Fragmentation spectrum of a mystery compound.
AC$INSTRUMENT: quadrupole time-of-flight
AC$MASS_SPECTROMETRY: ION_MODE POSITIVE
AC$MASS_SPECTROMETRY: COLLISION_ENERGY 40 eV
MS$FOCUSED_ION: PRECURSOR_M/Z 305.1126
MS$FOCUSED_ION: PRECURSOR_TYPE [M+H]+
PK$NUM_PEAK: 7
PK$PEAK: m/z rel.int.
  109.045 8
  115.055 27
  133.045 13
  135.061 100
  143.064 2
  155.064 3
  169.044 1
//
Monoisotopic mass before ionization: 304.1046. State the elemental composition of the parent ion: C16H18FN2OS+. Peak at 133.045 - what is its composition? C9H6F+. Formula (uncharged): C16H17FN2OS. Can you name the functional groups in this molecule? amide; benzene ring; thiazole; aryl fluoride. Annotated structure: c1cc(F)ccc1C1(C(=O)Nc2nc(C(C)C)cs2)CC1.
